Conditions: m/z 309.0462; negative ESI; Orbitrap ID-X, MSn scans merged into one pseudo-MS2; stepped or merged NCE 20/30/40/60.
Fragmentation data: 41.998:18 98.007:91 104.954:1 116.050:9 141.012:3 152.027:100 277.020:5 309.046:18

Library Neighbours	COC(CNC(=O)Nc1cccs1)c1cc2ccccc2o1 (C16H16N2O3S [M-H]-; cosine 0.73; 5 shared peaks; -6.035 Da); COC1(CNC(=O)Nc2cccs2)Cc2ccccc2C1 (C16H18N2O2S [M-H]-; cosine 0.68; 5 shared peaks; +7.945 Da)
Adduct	[M-H]-
Candidate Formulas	C14H15ClN2O2S (-2.6 ppm), C6H14Cl2F2N6O2 (+3.7 ppm), C7H11F5N4O2S (+3.8 ppm), C14H12ClF5 (-4.2 ppm); 44 CHNOPSFCl formulas within 5 ppm
Formula	C14H15ClN2O2S
Groups	methoxy; urea; benzene ring; thiophene; aryl chloride
Smiles	COC(CNC(=O)Nc1cccs1)c1ccccc1Cl
